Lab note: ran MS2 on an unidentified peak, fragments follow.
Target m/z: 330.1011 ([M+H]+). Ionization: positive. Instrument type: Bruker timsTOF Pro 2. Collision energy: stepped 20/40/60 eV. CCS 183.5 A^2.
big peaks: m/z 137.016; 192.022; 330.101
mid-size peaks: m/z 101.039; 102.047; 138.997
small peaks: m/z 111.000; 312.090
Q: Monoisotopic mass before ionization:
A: 329.0931
Q: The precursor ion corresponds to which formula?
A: C17H17ClN3O2+
Q: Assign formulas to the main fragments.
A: 192.022 C10H7ClNO+; 111.000 C6H4Cl+
Q: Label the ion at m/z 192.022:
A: C10H7ClNO+
Q: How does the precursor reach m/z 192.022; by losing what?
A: C7H10N2O
Q: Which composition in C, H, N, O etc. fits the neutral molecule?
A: C17H16ClN3O2
Q: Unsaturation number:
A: 11
Q: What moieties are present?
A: alcohol, benzene ring, pyrazole, aryl chloride
Q: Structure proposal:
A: OC1CCc2cnn(Cc3ncc(-c4cccc(Cl)c4)o3)c2C1
